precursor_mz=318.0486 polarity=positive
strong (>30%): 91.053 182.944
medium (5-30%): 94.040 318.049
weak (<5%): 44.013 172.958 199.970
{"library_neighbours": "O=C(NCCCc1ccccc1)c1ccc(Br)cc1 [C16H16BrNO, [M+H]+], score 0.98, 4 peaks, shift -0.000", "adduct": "[M+H]+", "neutral_mass": "317.0415", "formula": "C16H16BrNO", "fragments": "182.944 C7H4BrO+; 91.053 C7H7+", "diagnostic_ions": "91.053 = benzyl/tropylium", "rdbe": "9", "smiles": "O=C(NCCCc1ccccc1)c1ccccc1Br", "instrument": "Orbitrap ID-X", "collision_energy": "merged NCE 20/30/60"}
